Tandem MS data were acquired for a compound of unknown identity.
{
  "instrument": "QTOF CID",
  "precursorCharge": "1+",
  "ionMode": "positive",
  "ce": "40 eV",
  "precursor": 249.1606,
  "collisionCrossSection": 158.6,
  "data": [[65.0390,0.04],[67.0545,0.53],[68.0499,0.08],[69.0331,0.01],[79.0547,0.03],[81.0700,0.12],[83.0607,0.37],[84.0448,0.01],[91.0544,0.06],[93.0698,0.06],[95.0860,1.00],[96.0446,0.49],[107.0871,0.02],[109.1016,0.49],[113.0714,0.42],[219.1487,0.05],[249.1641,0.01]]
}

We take [M+H]+, so the intact neutral weighs 249.1606 - 1.0073 = 248.1533 Da.
Neutral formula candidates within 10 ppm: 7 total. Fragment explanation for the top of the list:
C7H20N8S +0.6 ppm, 84%
C14H20N2O2 +3.4 ppm, 100%
C7H17FN8O +9.6 ppm, 86%
Alternative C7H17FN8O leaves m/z 109.1016 unexplained; C14H20N2O2 annotates it as C8H13+.
Result: C14H20N2O2 explains the most MS/MS signal at +3.4 ppm, RDBE 6.
Identify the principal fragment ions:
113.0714 C5H9N2O+, loss of C9H12O
109.1016 C8H13+, loss of C6H8N2O2
95.0860 C7H11+, loss of C7H10N2O2
93.0698 C7H9+, loss of C7H12N2O2
83.0607 C4H7N2+, loss of C10H14O2
81.0700 C6H9+, loss of C8H12N2O2
67.0545 C5H7+, loss of C9H14N2O2
The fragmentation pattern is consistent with C1CC(c2noc(CC3CC4CCC3C4)n2)CO1, formula C14H20N2O2.
